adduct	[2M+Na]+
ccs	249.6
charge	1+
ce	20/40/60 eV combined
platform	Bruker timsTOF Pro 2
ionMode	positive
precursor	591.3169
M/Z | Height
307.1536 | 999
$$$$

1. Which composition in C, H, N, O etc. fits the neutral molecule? C16H20N4O
2. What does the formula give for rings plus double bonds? 9
